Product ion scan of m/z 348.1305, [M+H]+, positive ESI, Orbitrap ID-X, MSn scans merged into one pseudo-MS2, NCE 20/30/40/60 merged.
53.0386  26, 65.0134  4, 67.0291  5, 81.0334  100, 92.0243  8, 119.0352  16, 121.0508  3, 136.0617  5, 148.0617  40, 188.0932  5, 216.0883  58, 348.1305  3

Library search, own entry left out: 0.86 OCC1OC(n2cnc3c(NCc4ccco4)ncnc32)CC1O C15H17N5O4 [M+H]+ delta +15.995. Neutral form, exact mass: 347.1230. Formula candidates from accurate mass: C14H23FN3O2PS (-0.1 ppm), C15H17N5O5 (+0.7 ppm), C9H23Cl2N7O3 (-2.1 ppm), C17H27Cl2NS (-2.6 ppm), C16H24ClFNO2P (+4.3 ppm); 35 CHNOPSFCl formulas within 5 ppm. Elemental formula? C15H17N5O5. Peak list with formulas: 216.0883 C10H10N5O+, 148.0617 C6H6N5+, 119.0352 C5H3N4+, 81.0334 C5H5O+, 53.0386 C4H5+. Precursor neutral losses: C5H8O4 (an anhydropentose) to 216.0883. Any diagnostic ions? 136.0617 = protonated adenine. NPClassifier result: Alkaloids; Pseudoalkaloids. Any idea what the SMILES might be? OCC1OC(n2cnc3c(NCc4ccco4)ncnc32)C(O)C1O. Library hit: Kinetin riboside. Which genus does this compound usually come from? Cocos.
